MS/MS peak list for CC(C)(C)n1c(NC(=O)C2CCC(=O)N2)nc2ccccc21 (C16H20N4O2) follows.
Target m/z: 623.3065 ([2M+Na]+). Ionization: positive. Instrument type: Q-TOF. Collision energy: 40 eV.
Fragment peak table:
strong (>30%): 323.1476 [C16H20N4NaO2+]
medium (5-30%): 267.0867 [C14H11N4O2+] 268.0854
weak (<5%): 84.0530 135.0577
